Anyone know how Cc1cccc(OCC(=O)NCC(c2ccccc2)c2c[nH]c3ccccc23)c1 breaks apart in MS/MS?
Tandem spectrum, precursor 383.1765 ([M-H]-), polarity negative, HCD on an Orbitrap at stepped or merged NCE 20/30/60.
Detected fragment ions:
41.998 2 CNO-
106.065 100 C7H8N-
107.049 25 C7H7O-
128.049 2 C9H6N-
132.044 4 C8H6NO-
136.039 3
164.070 98 C9H10NO2-
205.088 11 C15H11N-
206.096 2 C15H12N-
218.096 3 C16H12N-
220.075 12
383.174 40 C25H23N2O2-
